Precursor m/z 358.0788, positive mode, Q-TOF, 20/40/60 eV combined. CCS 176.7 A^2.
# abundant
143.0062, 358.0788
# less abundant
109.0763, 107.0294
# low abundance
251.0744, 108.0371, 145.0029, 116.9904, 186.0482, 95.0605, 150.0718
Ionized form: [M+H]+
Which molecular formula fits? C15H17ClFN3O2S
Assigned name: 4-[(2-chloro-6-fluorophenyl)methyl]-3-(1-methyl-1H-pyrazol-4-yl)-1lambda6-thiomorpholine-1,1-dione
Structure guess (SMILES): c1(F)cccc(Cl)c1CN1CCS(=O)(=O)CC1c1cnn(C)c1
